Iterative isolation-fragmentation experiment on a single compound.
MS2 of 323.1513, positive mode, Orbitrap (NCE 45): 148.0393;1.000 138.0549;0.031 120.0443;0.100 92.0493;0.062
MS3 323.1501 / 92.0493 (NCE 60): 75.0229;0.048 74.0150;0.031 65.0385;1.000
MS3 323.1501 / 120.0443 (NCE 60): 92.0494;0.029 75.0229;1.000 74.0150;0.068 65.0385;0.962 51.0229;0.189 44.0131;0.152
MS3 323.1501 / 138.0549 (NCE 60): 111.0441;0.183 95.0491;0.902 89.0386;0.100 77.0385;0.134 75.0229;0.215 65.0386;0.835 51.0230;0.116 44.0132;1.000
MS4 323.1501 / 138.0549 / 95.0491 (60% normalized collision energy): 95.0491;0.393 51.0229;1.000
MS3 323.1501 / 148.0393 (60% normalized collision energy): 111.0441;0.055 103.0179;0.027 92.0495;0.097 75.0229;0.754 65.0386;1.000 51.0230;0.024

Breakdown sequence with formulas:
C18H19N4O2+, minus C12H13N3O2 gives C6H6N+
C18H19N4O2+, minus C11H13N3O gives C7H6NO+
C18H19N4O2+, minus C10H13N3 gives C8H6NO2+
1. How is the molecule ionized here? [M+H]+
2. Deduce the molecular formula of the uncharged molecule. C18H18N4O2
3. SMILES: c1c(C(N)=O)cccc1C(=O)Nc1nc2ccccc2n1CCC
4. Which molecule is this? Takinib
